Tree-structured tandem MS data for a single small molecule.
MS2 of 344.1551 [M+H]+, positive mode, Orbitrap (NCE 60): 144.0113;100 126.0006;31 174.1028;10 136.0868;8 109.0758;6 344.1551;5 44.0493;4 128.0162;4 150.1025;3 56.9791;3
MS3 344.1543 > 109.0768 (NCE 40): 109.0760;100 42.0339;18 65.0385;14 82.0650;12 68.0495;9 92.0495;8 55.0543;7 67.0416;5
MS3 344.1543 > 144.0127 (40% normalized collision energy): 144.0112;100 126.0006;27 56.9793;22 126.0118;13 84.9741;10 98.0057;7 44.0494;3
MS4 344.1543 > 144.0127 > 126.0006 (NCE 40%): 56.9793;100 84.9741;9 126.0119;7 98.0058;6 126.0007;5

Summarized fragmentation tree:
C17H22N5OS+ -(C11H13N3OS)-> C6H9N2+
Q: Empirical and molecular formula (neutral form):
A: C17H21N5OS
Q: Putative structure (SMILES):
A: Cc1nc(C(=O)N2CC3CN(c4ncnc(C)c4C)CC3C2)cs1
